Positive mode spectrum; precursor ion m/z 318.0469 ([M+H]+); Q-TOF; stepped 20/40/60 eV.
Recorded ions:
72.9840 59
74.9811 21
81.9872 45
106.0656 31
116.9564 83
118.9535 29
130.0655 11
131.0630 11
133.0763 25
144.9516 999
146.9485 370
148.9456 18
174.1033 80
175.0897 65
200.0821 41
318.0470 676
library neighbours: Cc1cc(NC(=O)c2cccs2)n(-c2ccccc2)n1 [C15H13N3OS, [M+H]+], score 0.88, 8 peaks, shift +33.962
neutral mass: 317.0390
formula: C15H12ClN3OS
rdbe: 11
smiles: Cc1cc(NC(=O)c2sccc2Cl)n(-c2ccccc2)n1
name: 3-chloro-N-(3-methyl-1-phenyl-1H-pyrazol-5-yl)thiophene-2-carboxamide
